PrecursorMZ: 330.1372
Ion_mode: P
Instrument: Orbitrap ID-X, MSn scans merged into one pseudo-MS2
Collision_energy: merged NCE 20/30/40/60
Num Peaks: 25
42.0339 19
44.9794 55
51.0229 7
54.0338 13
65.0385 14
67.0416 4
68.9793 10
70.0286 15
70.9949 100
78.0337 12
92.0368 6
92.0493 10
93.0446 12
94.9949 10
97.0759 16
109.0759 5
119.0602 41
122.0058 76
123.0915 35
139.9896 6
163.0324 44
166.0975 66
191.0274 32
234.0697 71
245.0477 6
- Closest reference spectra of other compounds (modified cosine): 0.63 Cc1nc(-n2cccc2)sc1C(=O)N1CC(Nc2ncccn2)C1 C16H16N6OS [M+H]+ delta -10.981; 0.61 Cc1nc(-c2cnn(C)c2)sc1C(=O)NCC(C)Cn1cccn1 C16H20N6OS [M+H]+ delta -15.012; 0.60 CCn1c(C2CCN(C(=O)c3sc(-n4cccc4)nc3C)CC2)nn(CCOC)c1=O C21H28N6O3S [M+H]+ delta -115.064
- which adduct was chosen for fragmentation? [M+H]+
- Which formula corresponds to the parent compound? C16H19N5OS
- Product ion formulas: 234.0697 C11H12N3OS+; 191.0274 C9H7N2OS+; 166.0975 C8H12N3O+; 163.0324 C8H7N2S+; 123.0915 C7H11N2+; 119.0602 C7H7N2+; 97.0759 C5H9N2+; 42.0339 C2H4N+
- Proposed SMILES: n1c(-n2cccc2)sc(C)c1C(=O)NCCn1nc(C)cc1C
- Known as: N-[2-(3,5-dimethyl-1H-pyrazol-1-yl)ethyl]-5-methyl-2-(1H-pyrrol-1-yl)-1,3-thiazole-4-carboxamide
